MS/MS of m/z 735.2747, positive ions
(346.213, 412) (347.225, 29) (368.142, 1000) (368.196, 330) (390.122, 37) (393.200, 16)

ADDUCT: [2M+H]+
NEUTRAL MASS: 367.1344
FORMULA: C17H19F2N3O4
INSTRUMENT: Bruker timsTOF Pro 2
COLLISION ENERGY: 20 eV
CCS: 255.9
